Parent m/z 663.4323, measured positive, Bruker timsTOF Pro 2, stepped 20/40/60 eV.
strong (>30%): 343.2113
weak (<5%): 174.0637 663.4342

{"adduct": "[2M+Na]+", "formula": "C17H28N4O2", "precursor_ion": "C34H56N8NaO4+", "fragments": "343.2113 C17H28N4NaO2+", "smiles": "CC(NC(=O)N1CCC(OC2CCCC2)CC1)c1ccn(C)n1"}
